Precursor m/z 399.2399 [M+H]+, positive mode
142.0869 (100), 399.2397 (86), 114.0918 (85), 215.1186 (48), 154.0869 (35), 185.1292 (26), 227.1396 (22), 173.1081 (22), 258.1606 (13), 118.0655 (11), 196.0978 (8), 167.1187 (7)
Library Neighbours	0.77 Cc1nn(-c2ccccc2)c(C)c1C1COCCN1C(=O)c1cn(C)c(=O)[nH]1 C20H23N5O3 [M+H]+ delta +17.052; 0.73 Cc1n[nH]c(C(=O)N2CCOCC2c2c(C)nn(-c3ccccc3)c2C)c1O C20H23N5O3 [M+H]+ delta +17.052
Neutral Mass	398.2318
Candidate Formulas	C22H30N4O3 (+2.1 ppm), C18H35FO8 (+2.6 ppm), C18H38O7S (-3.0 ppm), C19H31F5N2O (-7.6 ppm); 60 CHNOPSFCl formulas within 10 ppm
Formula	C22H30N4O3
Precursor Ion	C22H31N4O3+
Fragments	258.1606 C15H20N3O+; 227.1396 C11H19N2O3+; 215.1186 C13H15N2O+; 185.1292 C9H17N2O2+; 173.1081 C11H13N2+; 154.0869 C8H12NO2+; 142.0869 C7H12NO2+; 114.0918 C6H12NO+
Rdbe	10
Smiles	CNC(=O)CCCCC(=O)N1CCOCC1c1c(C)nn(-c2ccccc2)c1C
Instrument	Bruker timsTOF Pro 2
Collision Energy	20/40/60 eV combined
Ccs	188.9
